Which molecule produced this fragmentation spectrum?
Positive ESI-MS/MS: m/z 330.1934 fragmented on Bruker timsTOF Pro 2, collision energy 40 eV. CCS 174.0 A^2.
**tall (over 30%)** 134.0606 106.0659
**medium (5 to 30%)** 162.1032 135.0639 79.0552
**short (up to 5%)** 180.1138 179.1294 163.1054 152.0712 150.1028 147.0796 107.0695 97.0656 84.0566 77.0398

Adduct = [M+H]+
Formula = C17H23N5O2
Smiles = Cc1ccc(C(=O)NCC2CC(c3nncn3C)CC2O)c(C)n1
